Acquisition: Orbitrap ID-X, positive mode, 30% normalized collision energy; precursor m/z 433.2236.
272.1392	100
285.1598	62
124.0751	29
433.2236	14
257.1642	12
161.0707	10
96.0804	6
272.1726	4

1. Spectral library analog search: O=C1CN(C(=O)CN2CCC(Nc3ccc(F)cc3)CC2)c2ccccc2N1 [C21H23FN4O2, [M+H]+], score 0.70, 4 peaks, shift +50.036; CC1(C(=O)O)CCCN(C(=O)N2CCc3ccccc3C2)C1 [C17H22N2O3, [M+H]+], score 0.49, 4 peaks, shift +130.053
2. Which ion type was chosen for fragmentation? [M+H]+
3. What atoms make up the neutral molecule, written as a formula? C25H28N4O3
4. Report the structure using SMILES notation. COc1ccc(-c2noc(C3CCN(CC(=O)Nc4ccc5c(c4)CCC5)CC3)n2)cc1
